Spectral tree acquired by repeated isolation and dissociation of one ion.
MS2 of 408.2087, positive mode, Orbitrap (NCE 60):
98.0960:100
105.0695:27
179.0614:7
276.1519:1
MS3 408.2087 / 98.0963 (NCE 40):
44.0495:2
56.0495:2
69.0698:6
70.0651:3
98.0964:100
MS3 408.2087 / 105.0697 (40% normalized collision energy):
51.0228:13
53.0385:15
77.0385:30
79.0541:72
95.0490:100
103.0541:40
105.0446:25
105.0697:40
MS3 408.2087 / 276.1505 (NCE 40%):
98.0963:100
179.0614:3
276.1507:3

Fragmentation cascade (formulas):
C24H27FN3O2+, minus C18H15FN2O2 gives C6H12N+
C24H27FN3O2+, minus C16H18FN3O2 gives C8H9+
C24H27FN3O2+, minus C9H8O gives C15H19FN3O+
{"adduct": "[M+H]+", "formula": "C24H26FN3O2", "smiles": "Cc1cccc(CC(=O)N2CCC(Cn3c(C)nc4cc(F)ccc4c3=O)CC2)c1"}
